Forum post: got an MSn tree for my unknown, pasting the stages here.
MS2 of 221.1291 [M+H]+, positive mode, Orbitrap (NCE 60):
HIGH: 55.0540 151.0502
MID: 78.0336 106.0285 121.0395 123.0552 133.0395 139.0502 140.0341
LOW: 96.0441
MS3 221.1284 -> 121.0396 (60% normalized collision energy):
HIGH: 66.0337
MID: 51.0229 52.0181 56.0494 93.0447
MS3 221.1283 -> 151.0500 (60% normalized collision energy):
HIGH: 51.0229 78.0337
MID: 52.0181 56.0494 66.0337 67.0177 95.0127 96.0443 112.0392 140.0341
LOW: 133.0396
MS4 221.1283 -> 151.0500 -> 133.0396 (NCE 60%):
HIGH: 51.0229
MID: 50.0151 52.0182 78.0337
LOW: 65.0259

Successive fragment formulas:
C12H17N2O2+ -(C6H12O)-> C6H5N2O+
C12H17N2O2+ -(C5H10)-> C7H7N2O2+ -(H2O)-> C7H5N2O+
FORMULA	C12H16N2O2
SMILES	O=C(O)c1ccc(N2CCCCCC2)nc1
